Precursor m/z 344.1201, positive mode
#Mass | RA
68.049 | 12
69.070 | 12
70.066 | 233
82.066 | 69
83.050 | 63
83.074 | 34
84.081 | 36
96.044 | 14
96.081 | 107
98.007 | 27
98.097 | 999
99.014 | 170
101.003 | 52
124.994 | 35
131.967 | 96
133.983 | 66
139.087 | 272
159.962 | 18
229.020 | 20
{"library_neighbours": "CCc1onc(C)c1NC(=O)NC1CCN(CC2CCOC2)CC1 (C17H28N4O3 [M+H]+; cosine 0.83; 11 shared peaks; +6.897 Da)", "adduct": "[M+H]+", "formula": "C15H22ClN3O2S", "diagnostic_ions": "84.081 = tetrahydropyridinium (piperidine type)", "smiles": "O=C(Nc1ccsc1Cl)NC1CCN(CC2CCOC2)CC1", "instrument": "Bruker timsTOF Pro 2", "collision_energy": "60 eV", "ccs": "181.1"}
